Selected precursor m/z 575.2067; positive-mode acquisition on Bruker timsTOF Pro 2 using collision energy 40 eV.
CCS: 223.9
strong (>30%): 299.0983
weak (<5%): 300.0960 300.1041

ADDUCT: [2M+Na]+
NEUTRAL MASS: 276.1086
FORMULA: C12H15F3N2O2
